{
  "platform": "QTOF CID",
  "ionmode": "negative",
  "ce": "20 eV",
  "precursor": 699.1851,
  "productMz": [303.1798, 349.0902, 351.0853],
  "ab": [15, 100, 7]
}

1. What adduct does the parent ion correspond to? [2M-H]-
2. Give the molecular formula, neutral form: C16H19ClN4OS
3. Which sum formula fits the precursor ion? C32H37Cl2N8O2S2-
